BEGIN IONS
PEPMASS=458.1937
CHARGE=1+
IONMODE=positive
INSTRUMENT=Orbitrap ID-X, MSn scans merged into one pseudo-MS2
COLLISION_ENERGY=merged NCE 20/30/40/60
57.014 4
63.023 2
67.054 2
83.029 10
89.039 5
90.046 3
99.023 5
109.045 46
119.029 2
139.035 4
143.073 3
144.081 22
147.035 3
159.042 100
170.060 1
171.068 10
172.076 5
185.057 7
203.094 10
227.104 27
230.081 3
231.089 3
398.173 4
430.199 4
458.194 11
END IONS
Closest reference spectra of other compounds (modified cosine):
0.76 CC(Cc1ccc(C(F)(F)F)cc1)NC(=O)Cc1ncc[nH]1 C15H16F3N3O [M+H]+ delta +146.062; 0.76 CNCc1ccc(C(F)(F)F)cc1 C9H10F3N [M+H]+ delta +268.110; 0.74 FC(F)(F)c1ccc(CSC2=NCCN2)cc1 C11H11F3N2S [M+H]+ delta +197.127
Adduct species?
[M+H]+
Neutral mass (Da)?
457.1865
Formulas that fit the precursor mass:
C26H26F3NO3 (-0.1 ppm), C18H33FNO9P (-2.8 ppm), C19H23F4N7O2 (+3.3 ppm); 91 CHNOPSFCl formulas within 5 ppm
What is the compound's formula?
C26H26F3NO3
Putative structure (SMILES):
OC(=O)CC1CCc2c1[nH]c1ccc(OCc3ccc(C4CCCC4)c(C(F)(F)F)c3)cc21
Name:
Etrasimod
